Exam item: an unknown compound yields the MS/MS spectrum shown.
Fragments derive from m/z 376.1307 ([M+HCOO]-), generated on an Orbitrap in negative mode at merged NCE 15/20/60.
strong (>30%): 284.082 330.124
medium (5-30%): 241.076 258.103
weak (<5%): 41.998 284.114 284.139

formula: C20H17N3O2
smiles: CCOC(=O)Nc1cccc(-c2nccc3c2[nH]c2ccccc23)c1
